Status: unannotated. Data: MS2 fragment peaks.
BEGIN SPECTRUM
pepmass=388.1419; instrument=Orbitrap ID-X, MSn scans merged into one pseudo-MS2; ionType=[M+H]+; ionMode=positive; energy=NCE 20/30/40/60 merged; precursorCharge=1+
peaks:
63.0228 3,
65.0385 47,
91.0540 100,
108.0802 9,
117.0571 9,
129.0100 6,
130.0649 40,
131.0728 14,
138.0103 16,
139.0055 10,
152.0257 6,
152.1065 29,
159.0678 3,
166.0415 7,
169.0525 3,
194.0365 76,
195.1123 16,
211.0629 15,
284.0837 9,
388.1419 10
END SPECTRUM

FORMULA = C20H22ClN3O3
SMILES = O=C(NC1CC(=O)N(c2ccc(Cl)cc2)C1)N(CCO)Cc1ccccc1
